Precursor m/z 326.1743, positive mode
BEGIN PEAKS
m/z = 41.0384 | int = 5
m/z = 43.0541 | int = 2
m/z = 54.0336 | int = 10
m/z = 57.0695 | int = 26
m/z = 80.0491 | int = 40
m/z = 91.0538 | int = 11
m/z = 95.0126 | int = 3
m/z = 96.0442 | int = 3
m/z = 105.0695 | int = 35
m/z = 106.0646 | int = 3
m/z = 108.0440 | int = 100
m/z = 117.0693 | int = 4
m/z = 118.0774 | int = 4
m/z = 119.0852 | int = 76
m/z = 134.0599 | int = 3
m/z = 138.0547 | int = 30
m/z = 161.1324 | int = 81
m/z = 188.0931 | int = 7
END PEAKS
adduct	[M+H]+
formula	C20H23NO3
fragments	161.1324 C12H17+; 138.0547 C7H8NO2+; 119.0852 C9H11+; 108.0440 C6H6NO+; 105.0695 C8H9+; 91.0538 C7H7+; 80.0491 C5H6N+; 57.0695 C4H9+
diagnostic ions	91.0538 = benzyl/tropylium, 57.0695 = butyl cation
smiles	O1COc2cc(NC(=O)C(C)c3ccc(CC(C)C)cc3)ccc21
name	N-(1,3-benzodioxol-5-yl)-2-(4-isobutylphenyl)propanamide
instrument	Orbitrap ID-X
collision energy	NCE 60
